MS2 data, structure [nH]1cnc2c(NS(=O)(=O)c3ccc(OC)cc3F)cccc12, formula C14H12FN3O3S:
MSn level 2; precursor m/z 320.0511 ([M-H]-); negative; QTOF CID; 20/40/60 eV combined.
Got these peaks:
75.0241 3 C6H3-
95.0300 3 C6H4F-
105.0344 15 C7H5O-
110.0172 3
125.0405 26 C7H6FO-
189.0026 8 C7H6FO3S-
192.0566 4
194.0485 2
220.0513 17
221.0593 25
285.0215 12 C13H7N3O3S-
300.0451 100 C14H10N3O3S-
